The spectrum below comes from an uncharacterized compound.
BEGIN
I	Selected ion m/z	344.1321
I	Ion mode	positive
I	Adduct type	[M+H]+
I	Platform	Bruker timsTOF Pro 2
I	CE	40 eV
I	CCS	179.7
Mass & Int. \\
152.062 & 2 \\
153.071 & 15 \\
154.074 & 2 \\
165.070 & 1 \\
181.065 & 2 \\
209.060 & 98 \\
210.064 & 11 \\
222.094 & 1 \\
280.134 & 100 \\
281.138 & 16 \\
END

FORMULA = C19H21NO3S
SMILES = Cc1c(C(=O)N(C)C(C)CS(C)=O)oc2c1ccc1ccccc12
